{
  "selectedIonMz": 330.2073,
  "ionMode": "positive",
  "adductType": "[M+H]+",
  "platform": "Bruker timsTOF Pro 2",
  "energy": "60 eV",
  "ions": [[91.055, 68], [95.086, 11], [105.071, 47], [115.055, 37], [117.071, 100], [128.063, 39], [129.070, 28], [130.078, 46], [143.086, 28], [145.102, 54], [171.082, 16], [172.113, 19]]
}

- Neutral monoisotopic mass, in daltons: 329.1991
- What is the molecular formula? C20H27NO3
- Product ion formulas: 145.102 C11H13+, 130.078 C10H10+, 117.071 C9H9+, 105.071 C8H9+, 91.055 C7H7+
- Putative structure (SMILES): O=C(O)c1ccc2c(c1)C(CNC1CCOC3(CCC3)C1)CCC2
